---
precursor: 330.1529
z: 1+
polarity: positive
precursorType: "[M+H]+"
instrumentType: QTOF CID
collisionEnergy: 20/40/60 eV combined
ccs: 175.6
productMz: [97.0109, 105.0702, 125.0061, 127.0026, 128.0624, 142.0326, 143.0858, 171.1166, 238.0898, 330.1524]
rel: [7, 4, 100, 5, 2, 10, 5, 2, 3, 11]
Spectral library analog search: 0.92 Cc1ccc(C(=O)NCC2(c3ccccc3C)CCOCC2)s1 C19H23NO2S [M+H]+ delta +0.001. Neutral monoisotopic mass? 329.1449. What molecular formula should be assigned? C19H23NO2S. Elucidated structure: c1(C2(CNC(=O)c3sccc3C)CCOCC2)ccccc1C.
